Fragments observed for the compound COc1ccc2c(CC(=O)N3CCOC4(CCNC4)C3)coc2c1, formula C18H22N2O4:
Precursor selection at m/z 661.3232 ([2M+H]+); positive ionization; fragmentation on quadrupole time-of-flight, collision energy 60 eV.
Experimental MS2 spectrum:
ABUNDANT, 30-100%	82.0664 [C5H8N+], 114.0912 [C6H12NO+], 189.0531 [C11H9O3+], 250.1093 [C13H16NO4+]
